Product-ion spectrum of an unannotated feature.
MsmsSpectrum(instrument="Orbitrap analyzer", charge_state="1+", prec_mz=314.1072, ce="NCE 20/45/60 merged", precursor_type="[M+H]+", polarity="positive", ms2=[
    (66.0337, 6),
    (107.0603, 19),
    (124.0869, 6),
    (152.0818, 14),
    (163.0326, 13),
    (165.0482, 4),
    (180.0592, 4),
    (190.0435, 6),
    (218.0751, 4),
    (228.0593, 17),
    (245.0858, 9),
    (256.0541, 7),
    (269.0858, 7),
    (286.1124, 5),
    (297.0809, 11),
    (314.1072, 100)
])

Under [M+H]+, neutral M equals 314.1072 - 1.0073 = 313.0999 Da.
The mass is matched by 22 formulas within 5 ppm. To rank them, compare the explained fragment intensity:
C15H15N5OS +0.6 ppm, 100%
C9H14F3N5O4 +0.4 ppm, 97%
C14H17ClFN3O2 +1.9 ppm, 94%
C10H18F2N3O4P -1.2 ppm, 82%
C7H17ClFN9S -0.3 ppm, 68%
Fragment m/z 165.0482 (C8H9N2S+) is derivable from C15H15N5OS only; C9H14F3N5O4 lacks the atoms for it.
best_formula=C15H15N5OS ppm_error=+0.6 rdbe=11
Consistent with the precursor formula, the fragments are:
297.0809 C15H13N4OS+, loss of ammonia (H3N)
286.1124 C14H16N5S+, loss of carbon monoxide (CO)
190.0435 C9H8N3S+, loss of C6H8N2O
163.0326 C8H7N2S+, loss of C7H9N3O
152.0818 C7H10N3O+, loss of C8H6N2S
124.0869 C6H10N3+, loss of C9H6N2OS
107.0603 C6H7N2+, loss of C9H9N3OS
Substructure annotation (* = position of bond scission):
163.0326 *c1ncnc2sc(C)c(C)c12
152.0818 *N1Cc2nc(C)[nH]c(=O)c2C1
The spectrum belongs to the C15H15N5OS compound Cc1nc2c(c(=O)[nH]1)CN(c1ncnc3sc(C)c(C)c13)C2.
